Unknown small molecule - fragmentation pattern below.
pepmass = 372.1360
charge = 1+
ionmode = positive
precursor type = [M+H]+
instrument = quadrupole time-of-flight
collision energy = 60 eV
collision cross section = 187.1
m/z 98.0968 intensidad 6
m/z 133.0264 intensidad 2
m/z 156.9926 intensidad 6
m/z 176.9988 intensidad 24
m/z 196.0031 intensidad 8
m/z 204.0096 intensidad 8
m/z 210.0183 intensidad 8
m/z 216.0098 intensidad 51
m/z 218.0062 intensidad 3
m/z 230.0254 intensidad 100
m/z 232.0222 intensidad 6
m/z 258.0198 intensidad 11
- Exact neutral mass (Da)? 371.1279
- What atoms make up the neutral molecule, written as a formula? C17H20F3N3OS
- Substructure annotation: amide, primary amine, benzene ring, piperidine, thiazole, trifluoromethyl
- Title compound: 1-(4-amino-2-methylpiperidin-1-yl)-3-[5-(trifluoromethyl)-1,3-benzothiazol-2-yl]propan-1-one
- Proposed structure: CC1CC(N)CCN1C(=O)CCc1nc2cc(C(F)(F)F)ccc2s1
